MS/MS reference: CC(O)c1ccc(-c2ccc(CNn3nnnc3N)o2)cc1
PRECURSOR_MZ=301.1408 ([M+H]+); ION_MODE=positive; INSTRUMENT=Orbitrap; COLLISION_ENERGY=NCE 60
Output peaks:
# TALL (above 30% of base peak)
157.064 [C11H9O+],183.080 [C13H11O+],186.067,201.091 [C13H13O2+]
# MEDIUM (5-30%)
43.018 [C2H3O+]
